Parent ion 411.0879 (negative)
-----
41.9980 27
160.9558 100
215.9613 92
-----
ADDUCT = [M-H]-
NEUTRAL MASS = 412.0957
FORMULA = C19H22Cl2N2O4
SMILES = CCOc1c(Cl)cc(C(=O)NCC(c2ccco2)N2CCOCC2)cc1Cl
NAME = 3,5-dichloro-4-ethoxy-N-[2-(furan-2-yl)-2-(morpholin-4-yl)ethyl]benzamide
INSTRUMENT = Orbitrap ID-X
COLLISION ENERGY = 60% (normalized)
